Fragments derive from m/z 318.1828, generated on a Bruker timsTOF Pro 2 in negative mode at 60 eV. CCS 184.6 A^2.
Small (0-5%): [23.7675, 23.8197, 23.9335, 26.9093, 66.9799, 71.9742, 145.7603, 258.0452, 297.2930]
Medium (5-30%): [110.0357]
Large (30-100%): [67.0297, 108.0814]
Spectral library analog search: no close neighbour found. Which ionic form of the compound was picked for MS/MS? [M-H]-. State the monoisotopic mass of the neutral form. 319.1896. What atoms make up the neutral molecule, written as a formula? C17H25N3O3. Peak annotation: 110.0357 C4H4N3O-, 108.0814 C7H10N-, 67.0297 C3H3N2-. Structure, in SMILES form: O=C(O)CC1(NC(=O)c2ccnn2C2CCCC2)CCCCC1. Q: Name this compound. 2-[1-(1-cyclopentyl-1H-pyrazole-5-amido)cyclohexyl]acetic acid.
